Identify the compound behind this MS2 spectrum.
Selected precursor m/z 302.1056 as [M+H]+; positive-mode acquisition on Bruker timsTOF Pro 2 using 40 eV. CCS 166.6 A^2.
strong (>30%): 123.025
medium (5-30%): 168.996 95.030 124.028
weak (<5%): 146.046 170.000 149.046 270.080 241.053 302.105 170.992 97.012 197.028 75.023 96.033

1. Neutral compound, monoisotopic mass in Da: 301.0975
2. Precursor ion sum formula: C14H13FN5O2+
3. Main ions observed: 146.046 C6H4N5+, 95.030 C6H4F+
4. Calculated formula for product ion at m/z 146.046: C6H4N5+
5. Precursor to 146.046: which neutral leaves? C8H9FO2
6. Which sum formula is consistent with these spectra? C14H12FN5O2
7. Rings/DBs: 11
8. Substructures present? methoxy, benzene ring, pyrimidine, aryl fluoride
9. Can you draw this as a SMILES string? COCc1ncc(-c2noc(-c3ccc(F)cc3)n2)c(N)n1
